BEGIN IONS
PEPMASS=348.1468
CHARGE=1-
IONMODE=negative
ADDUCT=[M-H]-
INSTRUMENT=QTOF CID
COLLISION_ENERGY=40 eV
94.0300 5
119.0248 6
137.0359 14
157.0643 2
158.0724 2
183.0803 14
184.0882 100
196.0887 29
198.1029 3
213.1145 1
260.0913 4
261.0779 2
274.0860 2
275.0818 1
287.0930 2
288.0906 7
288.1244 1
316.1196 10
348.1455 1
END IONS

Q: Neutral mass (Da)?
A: 349.1539
Q: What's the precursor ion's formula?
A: C19H18N5O2-
Q: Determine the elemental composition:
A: C19H19N5O2
Q: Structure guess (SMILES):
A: C(=O)(c1cccnc1OC)N1CCCC1c1nc(-c2ccccc2)n[nH]1
Q: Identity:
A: 2-methoxy-3-[2-(3-phenyl-1H-1,2,4-triazol-5-yl)pyrrolidine-1-carbonyl]pyridine
